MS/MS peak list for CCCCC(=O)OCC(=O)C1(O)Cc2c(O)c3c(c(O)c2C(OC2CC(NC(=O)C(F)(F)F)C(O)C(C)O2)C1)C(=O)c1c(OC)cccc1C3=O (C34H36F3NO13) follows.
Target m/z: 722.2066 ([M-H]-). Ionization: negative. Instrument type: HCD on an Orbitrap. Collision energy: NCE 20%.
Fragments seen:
Weak (<5%): m/z 309.0755,335.0546,347.0547,349.0704,395.0754,461.1226
Medium (5-30%): m/z 112.0014 [C2HF3NO-],336.0624
Strong (>30%): m/z 242.0638,377.0651,479.1327
